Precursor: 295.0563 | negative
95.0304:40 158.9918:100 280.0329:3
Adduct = [M-H]-
Neutral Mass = 296.0631
Candidate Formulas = C21H9FO (-0.6 ppm), C13H13FN2O3S (+1.6 ppm), C10H12ClF3N4O (-5.4 ppm), C7H15F3N2O5S (-6.1 ppm); 60 CHNOPSFCl formulas within 10 ppm
Formula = C13H13FN2O3S
Fragments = 158.9918 C6H4FO2S-; 95.0304 C6H4F-
Rdbe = 8
Smiles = COc1ccc(NS(=O)(=O)c2ccc(F)cc2)c(C)n1
Instrument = Bruker timsTOF Pro 2
Collision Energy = 40 eV
Ccs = 163.9
